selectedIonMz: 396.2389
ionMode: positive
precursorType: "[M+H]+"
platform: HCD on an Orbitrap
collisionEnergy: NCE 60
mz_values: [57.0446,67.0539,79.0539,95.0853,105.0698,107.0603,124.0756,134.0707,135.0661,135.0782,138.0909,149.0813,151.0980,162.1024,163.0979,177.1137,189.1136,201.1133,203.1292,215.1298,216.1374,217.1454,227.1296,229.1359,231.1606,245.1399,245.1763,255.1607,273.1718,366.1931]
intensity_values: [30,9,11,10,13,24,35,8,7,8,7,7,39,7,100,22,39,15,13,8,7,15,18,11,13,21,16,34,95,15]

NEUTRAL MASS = 395.2321
PRECURSOR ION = C22H30N5O2+
FRAGMENTS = 255.1607 C15H19N4+; 189.1136 C10H13N4+; 163.0979 C8H11N4+; 151.0980 C7H11N4+; 124.0756 C7H10NO+
FORMULA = C22H29N5O2
RDBE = 11
GROUPS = amide; methoxy; aniline nitrogen; benzene ring; piperidine; pyrimidine
SMILES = COc1cccc(NC(=O)CCC2CCN(c3cc(NC4CC4)ncn3)CC2)c1
